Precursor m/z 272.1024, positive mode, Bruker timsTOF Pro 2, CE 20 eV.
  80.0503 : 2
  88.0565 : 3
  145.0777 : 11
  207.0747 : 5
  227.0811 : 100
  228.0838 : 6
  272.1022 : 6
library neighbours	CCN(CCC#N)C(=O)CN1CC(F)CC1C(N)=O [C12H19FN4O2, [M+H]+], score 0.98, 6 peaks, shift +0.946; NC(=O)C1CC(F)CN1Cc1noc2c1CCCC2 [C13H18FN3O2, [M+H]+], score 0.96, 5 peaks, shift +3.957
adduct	[M+H]+
neutral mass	271.0944
formula	C9H13F4N3O2
neutral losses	CH3NO (formamide (or NH3 + CO)) to 227.0811
groups	amide; tertiary amine; pyrrolidine; trifluoromethyl
smiles	NC(=O)C1CC(F)CN1CC(=O)NCC(F)(F)F
